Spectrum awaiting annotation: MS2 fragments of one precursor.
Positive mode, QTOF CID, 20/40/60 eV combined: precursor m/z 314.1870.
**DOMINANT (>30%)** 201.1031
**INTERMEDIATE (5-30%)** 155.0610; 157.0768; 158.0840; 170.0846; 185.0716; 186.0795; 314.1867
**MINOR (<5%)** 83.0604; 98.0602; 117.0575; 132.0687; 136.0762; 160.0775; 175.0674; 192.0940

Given [M+H]+, one obtains M = 314.1870 - 1.0073 = 313.1797 Da.
Tolerance 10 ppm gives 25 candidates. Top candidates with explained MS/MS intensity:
C9H25FN7O2P +1.9 ppm, 71%
C18H23N3O2 +2.2 ppm, 99%
C11H20FN9O +7.1 ppm, 83%
On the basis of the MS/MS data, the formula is C18H23N3O2 (+2.2 ppm; 9 rings and double bonds).
Product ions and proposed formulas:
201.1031 C12H13N2O+, loss of C6H11NO
186.0795 C11H10N2O+, loss of C7H14NO
170.0846 C11H10N2+, loss of C7H14NO2
158.0840 C10H10N2+, loss of C8H14NO2
157.0768 C10H9N2+, loss of C8H15NO2
Parts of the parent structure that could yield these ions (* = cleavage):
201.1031 *C(c1ccc(OC)cc1)c1nccn1C
170.0846 *c1ccc(C(*)c2nccn2C)cc1
This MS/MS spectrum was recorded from COc1ccc(C(NC(=O)C(C)C2CC2)c2nccn2C)cc1, which has the formula C18H23N3O2.
